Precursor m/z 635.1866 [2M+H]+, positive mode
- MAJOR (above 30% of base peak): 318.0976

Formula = C12H11F4N5O
Fragments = 318.0976 C12H12F4N5O+
Instrument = Bruker timsTOF Pro 2
Collision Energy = 20 eV
Ccs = 236.0
